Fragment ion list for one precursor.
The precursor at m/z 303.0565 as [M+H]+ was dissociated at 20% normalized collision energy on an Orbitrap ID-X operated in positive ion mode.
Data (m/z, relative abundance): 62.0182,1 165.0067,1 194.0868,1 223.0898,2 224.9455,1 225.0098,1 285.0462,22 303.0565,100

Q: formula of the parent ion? C11H16N2O4PS+
Exercise: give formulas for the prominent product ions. 285.0462 C11H14N2O3PS+
Identify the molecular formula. C11H15N2O4PS
Chemical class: Thiazoles
What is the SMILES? CC(C)Cc1sc(N)nc1-c1ccc(P(=O)(O)O)o1
